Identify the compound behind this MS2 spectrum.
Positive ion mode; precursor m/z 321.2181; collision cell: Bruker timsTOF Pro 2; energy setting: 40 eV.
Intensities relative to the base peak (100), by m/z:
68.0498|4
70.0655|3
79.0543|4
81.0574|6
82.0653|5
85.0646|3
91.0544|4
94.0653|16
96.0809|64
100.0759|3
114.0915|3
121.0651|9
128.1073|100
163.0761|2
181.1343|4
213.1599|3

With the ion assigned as [M+H]+, the free molecule has mass 321.2181 - 1.0073 = 320.2108.
Candidates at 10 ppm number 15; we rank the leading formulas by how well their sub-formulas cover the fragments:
C18H28N2O3 +2.6 ppm, 100%
C11H28N8OS +0.5 ppm, 95%
C12H29N6O2P +5.8 ppm, 94%
C11H25FN8O2 +7.4 ppm, 94%
C13H26F2N6O -8.7 ppm, 94%
Taking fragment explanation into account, C18H28N2O3 ranks highest (+2.6 ppm; RDBE 6).
Key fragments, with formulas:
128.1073 C7H14NO+, loss of C11H15NO2
121.0651 C8H9O+, loss of C10H20N2O2
96.0809 C6H10N+, loss of C12H19NO3
94.0653 C6H8N+, loss of C12H21NO3
82.0653 C5H8N+, loss of C13H21NO3
81.0574 C5H7N+, loss of C13H22NO3
79.0543 C6H7+, loss of C12H22N2O3
Verdict: N-{[(2S,4S)-4-methoxy-1-methylpyrrolidin-2-yl]methyl}-N-methyl-3-(3-methylphenoxy)propanamide, formula C18H28N2O3, SMILES C1(OC)CC(CN(C)C(=O)CCOc2cccc(C)c2)N(C)C1.
FYI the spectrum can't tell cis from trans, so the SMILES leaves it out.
